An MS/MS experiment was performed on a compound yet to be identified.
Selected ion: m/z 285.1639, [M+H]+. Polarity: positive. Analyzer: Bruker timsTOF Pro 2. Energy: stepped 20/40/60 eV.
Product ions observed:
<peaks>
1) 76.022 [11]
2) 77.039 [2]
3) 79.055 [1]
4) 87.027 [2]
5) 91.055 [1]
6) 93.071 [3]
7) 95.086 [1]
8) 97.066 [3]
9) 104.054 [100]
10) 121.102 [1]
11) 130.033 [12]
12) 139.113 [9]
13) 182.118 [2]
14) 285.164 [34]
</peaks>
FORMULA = C14H24N2O2S
RDBE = 4
SMILES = CC1(C)C(NC(=O)N2CCSCC2)C2CCCOC21
